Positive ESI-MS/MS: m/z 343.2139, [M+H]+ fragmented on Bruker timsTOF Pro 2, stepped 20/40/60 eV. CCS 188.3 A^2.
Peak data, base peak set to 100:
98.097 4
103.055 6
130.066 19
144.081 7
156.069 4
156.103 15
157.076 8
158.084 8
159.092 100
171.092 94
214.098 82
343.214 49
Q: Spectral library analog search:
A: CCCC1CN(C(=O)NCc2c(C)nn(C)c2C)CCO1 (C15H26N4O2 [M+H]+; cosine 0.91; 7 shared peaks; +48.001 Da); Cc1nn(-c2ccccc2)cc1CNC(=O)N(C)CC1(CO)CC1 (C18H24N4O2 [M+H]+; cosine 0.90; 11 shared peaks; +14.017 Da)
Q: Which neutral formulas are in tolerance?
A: C17H31N2O3P (-1.8 ppm), C19H26N4O2 (+3.1 ppm), C12H31FN6S2 (+8.9 ppm), C12H31N4O5P (+10.0 ppm); 32 CHNOPSFCl formulas within 10 ppm
Q: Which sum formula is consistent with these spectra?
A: C19H26N4O2
Q: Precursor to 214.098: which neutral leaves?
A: C7H15NO
Q: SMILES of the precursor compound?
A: N1(C(=O)NCc2cn(-c3ccccc3)nc2C)CCC(C)C(OC)C1
